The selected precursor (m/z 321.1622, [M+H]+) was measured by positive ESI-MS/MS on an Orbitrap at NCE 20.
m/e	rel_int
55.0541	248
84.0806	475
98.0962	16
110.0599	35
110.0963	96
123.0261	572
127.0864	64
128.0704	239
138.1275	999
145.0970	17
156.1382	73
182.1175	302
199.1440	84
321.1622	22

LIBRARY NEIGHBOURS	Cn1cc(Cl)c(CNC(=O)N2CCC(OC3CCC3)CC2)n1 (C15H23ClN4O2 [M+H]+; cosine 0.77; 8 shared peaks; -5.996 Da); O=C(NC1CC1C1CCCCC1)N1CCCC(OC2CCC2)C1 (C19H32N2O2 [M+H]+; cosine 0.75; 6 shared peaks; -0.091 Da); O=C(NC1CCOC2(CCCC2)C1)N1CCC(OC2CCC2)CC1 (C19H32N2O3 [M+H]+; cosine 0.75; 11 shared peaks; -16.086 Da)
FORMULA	C17H24N2O2S
PRECURSOR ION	C17H25N2O2S+
FRAGMENTS	199.1440 C10H19N2O2+, 182.1175 C10H16NO2+, 138.1275 C9H16N+, 128.0704 C6H10NO2+, 123.0261 C7H7S+, 110.0963 C7H12N+, 84.0806 C5H10N+, 55.0541 C4H7+
DIAGNOSTIC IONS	84.0806 = tetrahydropyridinium (piperidine type)
SMILES	O=C(NC1CC1c1ccsc1)N1CCC(OC2CCC2)CC1
NAME	rac-4-cyclobutoxy-N-[(1R,2S)-2-(thiophen-3-yl)cyclopropyl]piperidine-1-carboxamide
